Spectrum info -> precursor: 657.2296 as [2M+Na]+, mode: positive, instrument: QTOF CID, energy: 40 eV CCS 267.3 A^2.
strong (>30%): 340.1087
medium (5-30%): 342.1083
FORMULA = C16H19N3O2S
FRAGMENTS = 340.1087 C16H19N3NaO2S+
